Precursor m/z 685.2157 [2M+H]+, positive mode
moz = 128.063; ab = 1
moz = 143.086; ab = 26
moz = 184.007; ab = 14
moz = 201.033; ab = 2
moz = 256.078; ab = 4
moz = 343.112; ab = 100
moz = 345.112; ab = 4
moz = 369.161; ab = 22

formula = C18H18N2O3S
smiles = c1cccc2c1C1CCC2N(C(=O)c2ccc(S(N)(=O)=O)cc2)C1
instrument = Bruker timsTOF Pro 2
collision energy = 20/40/60 eV combined
ccs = 257.1
